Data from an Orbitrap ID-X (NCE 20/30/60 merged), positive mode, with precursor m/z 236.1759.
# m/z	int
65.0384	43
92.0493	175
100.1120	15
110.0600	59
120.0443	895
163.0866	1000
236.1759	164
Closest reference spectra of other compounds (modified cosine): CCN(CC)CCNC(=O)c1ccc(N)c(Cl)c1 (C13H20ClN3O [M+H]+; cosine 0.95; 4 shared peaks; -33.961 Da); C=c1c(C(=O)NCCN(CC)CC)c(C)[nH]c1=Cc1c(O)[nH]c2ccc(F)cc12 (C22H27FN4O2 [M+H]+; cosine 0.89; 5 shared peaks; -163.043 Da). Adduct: [M+H]+. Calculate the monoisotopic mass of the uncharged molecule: 235.1685. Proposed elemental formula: C13H21N3O. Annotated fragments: 163.0866 C9H11N2O+; 120.0443 C7H6NO+; 92.0493 C6H6N+. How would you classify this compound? Benzoic acids and derivatives. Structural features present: amide; tertiary amine; aniline nitrogen; benzene ring. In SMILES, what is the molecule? C(C)N(CC)CCNC(=O)c1ccc(N)cc1. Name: Procainamide.
